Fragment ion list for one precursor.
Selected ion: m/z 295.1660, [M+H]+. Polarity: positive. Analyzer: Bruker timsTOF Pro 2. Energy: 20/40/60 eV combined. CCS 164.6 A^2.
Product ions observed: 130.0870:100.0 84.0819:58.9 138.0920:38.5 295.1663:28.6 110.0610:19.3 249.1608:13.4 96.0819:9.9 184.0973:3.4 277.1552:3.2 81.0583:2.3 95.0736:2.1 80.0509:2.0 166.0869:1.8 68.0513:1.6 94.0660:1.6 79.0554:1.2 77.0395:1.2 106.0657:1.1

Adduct [M+H]+ -> M = 295.1660 - 1.0073 = 294.1587 Da
22 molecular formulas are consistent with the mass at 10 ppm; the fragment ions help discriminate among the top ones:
C8H22N8O2S +0.3 ppm, 75%
C15H22N2O4 +2.6 ppm, 76%
C9H23N6O3P +6.1 ppm, 75%
C8H19FN8O3 +7.8 ppm, 76%
Tied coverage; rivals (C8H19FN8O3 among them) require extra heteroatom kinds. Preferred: C15H22N2O4, +2.6 ppm, RDBE 6.
Key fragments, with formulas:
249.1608 C14H21N2O2+, loss of formic acid (or H2O + CO) (CH2O2)
138.0920 C8H12NO+, loss of C7H11NO3
130.0870 C6H12NO2+, loss of C9H11NO2
110.0610 C6H8NO+, loss of C9H15NO3
84.0819 C5H10N+, loss of C10H13NO4; tetrahydropyridinium (piperidine type)
Rough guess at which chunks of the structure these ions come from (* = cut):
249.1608 *C1CCCCN1C(=O)C(C)Cc1c(C)noc1C
138.0920 *C(C)Cc1c(C)noc1C
130.0870 *N1CCCCC1C(=O)O
110.0610 *Cc1c(C)noc1C
So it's Cc1noc(C)c1CC(C)C(=O)N1CCCCC1C(=O)O, which fits C15H22N2O4.
